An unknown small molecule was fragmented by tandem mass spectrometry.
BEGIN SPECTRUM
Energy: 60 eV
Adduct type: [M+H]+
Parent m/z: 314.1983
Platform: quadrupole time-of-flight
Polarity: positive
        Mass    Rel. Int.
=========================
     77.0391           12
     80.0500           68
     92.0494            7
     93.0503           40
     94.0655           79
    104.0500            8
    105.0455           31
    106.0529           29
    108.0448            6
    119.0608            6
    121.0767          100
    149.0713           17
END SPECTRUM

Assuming [M+H]+, subtracting the adduct gives 314.1983 - 1.0073 = 313.1910 Da for the neutral.
Formula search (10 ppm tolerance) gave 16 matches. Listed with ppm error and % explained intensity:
C14H24FN5O2 -1.2 ppm, 90%
C17H23N5O +2.4 ppm, 90%
C15H28N3O2P -2.8 ppm, 90%
C14H27N5OS -8.3 ppm, 90%
Rather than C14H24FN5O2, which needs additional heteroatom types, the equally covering C17H23N5O is selected (+2.4 ppm, RDBE 9).
Going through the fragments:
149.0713 C8H9N2O+, loss of C9H15N3
121.0767 C7H9N2+, loss of C10H15N3O
106.0529 C6H6N2+, loss of C11H18N3O
105.0455 C6H5N2+, loss of C11H19N3O
104.0500 C7H6N+, loss of C10H18N4O
94.0655 C6H8N+, loss of C11H16N4O
92.0494 C6H6N+, loss of C11H18N4O
80.0500 C5H6N+, loss of C12H18N4O
77.0391 C6H5+, loss of C11H19N5O
With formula C17H23N5O, the structure that explains the spectrum is Cn1cc(C(=O)N2CCC(Cc3ncc[nH]3)CC2)c(C2CC2)n1.
